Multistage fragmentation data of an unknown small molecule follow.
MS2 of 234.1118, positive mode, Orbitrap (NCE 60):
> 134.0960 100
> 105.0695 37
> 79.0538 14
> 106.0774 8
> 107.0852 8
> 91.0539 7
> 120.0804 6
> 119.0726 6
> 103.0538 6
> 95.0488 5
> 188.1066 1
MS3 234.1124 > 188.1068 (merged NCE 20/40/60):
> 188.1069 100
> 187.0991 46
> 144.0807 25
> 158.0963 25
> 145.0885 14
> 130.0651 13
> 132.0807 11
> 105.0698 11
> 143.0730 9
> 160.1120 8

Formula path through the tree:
C13H16NO3+ -(CH2O2)-> C12H14NO+
Q: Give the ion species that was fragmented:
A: [M+H]+
Q: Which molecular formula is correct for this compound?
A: C13H15NO3
Q: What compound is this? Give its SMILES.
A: Cc1cccc(N2CC(C(=O)O)CC2=O)c1C
